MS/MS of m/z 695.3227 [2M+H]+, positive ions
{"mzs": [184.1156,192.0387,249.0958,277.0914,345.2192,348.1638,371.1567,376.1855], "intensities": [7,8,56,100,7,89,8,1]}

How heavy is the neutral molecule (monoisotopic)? 347.1569
Identify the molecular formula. C14H20F3N5O2
Predicted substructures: amide, urea, pyrrolidine, pyrazole, trifluoromethyl
Predicted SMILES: CC(C)(NC(=O)Nc1ccn(CC(F)(F)F)n1)C(=O)N1CCCC1
Exam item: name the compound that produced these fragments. 1-[2-methyl-1-oxo-1-(pyrrolidin-1-yl)propan-2-yl]-3-[1-(2,2,2-trifluoroethyl)-1H-pyrazol-3-yl]urea
Instrument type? Bruker timsTOF Pro 2
Energy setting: 20/40/60 eV combined
Collision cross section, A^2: 252.6
